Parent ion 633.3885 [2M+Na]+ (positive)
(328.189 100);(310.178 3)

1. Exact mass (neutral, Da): 305.1991
2. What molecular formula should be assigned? C18H27NO3
3. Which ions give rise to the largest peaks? 328.189 C18H27NNaO3+
4. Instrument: Bruker timsTOF Pro 2
5. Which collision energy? 60 eV
6. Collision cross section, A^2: 262.4
